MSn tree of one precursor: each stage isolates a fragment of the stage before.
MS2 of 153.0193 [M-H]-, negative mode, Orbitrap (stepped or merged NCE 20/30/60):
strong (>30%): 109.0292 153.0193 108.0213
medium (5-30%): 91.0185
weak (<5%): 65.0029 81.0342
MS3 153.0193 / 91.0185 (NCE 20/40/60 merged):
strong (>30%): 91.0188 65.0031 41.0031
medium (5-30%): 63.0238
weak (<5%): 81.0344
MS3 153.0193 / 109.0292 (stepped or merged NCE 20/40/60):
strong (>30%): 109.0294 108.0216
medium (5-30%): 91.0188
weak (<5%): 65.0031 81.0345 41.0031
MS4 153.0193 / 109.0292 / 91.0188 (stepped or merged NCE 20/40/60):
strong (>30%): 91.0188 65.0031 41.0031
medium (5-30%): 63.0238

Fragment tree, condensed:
C7H5O4-, minus CH2O3 gives C6H3O-
C7H5O4-, minus CO2 gives C6H5O2-, minus H2O gives C6H3O-
1. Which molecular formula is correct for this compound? C7H6O4
2. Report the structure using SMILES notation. O=C(O)c1cccc(O)c1O
3. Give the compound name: 2,3-Dihydroxybenzoic acid
